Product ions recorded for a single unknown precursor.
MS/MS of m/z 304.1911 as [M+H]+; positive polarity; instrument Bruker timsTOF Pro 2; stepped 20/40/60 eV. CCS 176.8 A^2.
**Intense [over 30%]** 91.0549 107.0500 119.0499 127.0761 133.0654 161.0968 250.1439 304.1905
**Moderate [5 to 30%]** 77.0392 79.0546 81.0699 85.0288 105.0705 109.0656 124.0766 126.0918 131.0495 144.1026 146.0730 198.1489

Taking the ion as [M+H]+, the neutral mass is 304.1911 - 1.0073 = 303.1838 Da.
Candidates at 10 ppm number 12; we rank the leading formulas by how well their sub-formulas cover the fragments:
C18H25NO3 +1.3 ppm, 100%
C12H26N5O2P +4.7 ppm, 76%
C11H22FN7O2 +6.3 ppm, 76%
C11H25N7OS -1.0 ppm, 61%
Of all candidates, C18H25NO3 explains the product ions best (+1.3 ppm, RDBE 7).
Observed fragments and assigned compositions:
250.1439 C14H20NO3+, loss of C4H6
161.0968 C11H13O+, loss of C7H13NO2
133.0654 C9H9O+, loss of C9H17NO2
127.0761 C7H11O2+, loss of C11H15NO
119.0499 C8H7O+, loss of C10H19NO2
107.0500 C7H7O+, loss of C11H19NO2
91.0549 C7H7+, loss of C11H19NO3; benzyl/tropylium
Best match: O=C(CCC1CCCO1)NCc1ccccc1OCC1CC1 [C18H25NO3]
Exact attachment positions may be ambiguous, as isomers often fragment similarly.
